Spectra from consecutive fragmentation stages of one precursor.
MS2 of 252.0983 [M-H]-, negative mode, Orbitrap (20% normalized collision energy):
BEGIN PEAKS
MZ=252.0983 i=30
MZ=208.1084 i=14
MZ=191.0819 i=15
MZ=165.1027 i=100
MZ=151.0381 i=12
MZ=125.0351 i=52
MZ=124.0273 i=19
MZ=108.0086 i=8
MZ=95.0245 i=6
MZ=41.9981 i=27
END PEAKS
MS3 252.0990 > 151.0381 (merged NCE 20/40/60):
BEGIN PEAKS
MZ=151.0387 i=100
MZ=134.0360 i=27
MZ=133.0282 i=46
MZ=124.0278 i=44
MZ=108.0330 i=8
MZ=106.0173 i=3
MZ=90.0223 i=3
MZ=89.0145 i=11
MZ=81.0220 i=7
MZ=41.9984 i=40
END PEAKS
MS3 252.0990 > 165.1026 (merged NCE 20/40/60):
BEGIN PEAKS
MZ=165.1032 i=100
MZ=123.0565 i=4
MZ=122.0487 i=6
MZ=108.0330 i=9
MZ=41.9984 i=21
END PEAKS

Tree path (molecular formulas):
C11H14N3O4- -(C5H9O2)-> C6H5N3O2-
{"formula": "C11H15N3O4", "name": "(2S)-4-methyl-2-[(6-oxo-1,6-dihydropyridazin-3-yl)formamido]pentanoic acid", "smiles": "CC(C)CC(NC(=O)c1ccc(=O)[nH]n1)C(=O)O"}
